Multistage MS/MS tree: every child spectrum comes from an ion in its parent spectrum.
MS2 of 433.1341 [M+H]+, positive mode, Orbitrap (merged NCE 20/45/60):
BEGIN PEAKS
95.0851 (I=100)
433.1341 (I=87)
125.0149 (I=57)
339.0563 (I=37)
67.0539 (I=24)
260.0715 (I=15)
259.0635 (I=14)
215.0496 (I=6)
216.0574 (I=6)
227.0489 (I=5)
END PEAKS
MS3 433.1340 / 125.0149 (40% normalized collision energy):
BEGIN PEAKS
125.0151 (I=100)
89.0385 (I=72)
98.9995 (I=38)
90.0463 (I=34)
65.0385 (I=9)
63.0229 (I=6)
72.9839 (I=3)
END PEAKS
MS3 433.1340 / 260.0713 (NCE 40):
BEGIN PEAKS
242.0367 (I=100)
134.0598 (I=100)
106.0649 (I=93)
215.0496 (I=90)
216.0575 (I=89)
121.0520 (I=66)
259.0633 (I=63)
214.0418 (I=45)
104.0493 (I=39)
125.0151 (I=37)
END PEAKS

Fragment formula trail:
C22H26ClN2O3S+, minus C15H20N2O3S gives C7H6Cl+
Molecular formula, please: C22H25ClN2O3S
Exam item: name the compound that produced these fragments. N-bicyclo[2.2.1]hept-2-yl-4-[(2-chlorobenzyl)(methylsulfonyl)amino]benzamide
Resolved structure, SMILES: CS(=O)(=O)N(Cc1ccccc1Cl)c1ccc(C(=O)NC2CC3CCC2C3)cc1
